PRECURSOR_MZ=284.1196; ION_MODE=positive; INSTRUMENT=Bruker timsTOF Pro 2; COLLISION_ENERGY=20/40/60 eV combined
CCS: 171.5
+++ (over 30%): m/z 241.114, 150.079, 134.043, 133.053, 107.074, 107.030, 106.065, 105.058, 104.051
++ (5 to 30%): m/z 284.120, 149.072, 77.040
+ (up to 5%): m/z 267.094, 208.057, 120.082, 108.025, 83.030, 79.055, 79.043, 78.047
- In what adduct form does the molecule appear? [M+H]+
- Possible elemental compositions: C16H14FN3O (+0.8 ppm), C12H23Cl2NO2 (+6.1 ppm), C10H16F3N3O3 (-7.2 ppm); 22 CHNOPSFCl formulas within 10 ppm
- Give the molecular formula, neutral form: C16H14FN3O
- Main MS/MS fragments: 241.114 C15H14FN2+, 150.079 C8H10N2O+, 149.072 C8H9N2O+, 133.053 C8H7NO+, 107.030 C7H4F+, 106.065 C7H8N+
- Observed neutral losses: CHNO (isocyanic acid) to 241.114
- Structure, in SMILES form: Cc1c(NCc2cc(C#N)ccc2F)cccc1C(N)=O
